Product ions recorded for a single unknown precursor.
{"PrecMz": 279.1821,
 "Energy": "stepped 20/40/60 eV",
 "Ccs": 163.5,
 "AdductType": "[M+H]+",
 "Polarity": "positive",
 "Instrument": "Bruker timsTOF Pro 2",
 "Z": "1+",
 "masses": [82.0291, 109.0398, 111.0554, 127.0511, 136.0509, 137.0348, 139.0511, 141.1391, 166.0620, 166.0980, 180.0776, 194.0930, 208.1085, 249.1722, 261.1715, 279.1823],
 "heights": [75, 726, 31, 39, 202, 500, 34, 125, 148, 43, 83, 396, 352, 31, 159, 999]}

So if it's [M+H]+, the molecule itself is 279.1821 - 1.0073 = 278.1748 Da.
7 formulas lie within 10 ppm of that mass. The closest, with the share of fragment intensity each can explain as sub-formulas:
C14H22N4O2 +2.0 ppm, 100%
C11H23FN4O3 -2.1 ppm, 13%
C9H23ClN8 +5.0 ppm, 49%
With C14H22N4O2, the peak at m/z 261.1715 becomes C14H21N4O+; with C9H23ClN8 it stays unassigned.
Result: C14H22N4O2 explains the most MS/MS signal at +2.0 ppm, RDBE 6.
Fragments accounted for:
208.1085 C10H14N3O2+, loss of C4H9N
194.0930 C9H12N3O2+, loss of C5H11N
137.0348 C6H5N2O2+, loss of C8H18N2
136.0509 C6H6N3O+, loss of C8H17NO
109.0398 C5H5N2O+, loss of C9H18N2O
With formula C14H22N4O2, the structure that explains the spectrum is CCC1CN(C)CCCN1C(=O)c1ncc(OC)cn1.
